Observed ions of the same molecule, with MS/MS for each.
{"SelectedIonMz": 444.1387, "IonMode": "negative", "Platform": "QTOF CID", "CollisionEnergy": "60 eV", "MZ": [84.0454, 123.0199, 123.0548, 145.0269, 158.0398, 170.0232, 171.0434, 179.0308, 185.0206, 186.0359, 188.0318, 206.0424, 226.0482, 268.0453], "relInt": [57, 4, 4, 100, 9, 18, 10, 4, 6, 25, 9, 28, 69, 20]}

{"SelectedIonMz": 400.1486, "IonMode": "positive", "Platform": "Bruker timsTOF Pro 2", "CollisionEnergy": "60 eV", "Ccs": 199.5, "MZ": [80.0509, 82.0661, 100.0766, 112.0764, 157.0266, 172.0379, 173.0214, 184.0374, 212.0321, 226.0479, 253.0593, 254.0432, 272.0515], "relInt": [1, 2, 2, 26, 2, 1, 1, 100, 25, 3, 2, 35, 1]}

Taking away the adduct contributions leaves 399.1405 from 444.1387 as [M+HCOO]-; 399.1413 from 400.1486 as [M+H]+.
Candidate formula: C18H20F3N3O4
Write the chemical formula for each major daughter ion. from the [M+H]+ precursor, 254.0432 C12H7F3NO2+; 226.0479 C11H7F3NO+; 212.0321 C10H5F3NO+; 184.0374 C9H5F3N+; 112.0764 C6H10NO+
Can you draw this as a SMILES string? FC(F)(F)c1cccc(-c2nc(C(=O)NCC3(CO)COCCN3)c(C)o2)c1
